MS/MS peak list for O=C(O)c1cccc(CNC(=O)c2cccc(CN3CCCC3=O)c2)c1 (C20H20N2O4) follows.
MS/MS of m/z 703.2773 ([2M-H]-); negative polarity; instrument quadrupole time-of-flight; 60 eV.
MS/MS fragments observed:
# TALL (above 30% of base peak)
174.092, 307.145, 351.136
# MEDIUM (5-30%)
104.051, 222.091
# SHORT (below 5%)
132.045
CCS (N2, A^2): 260.1
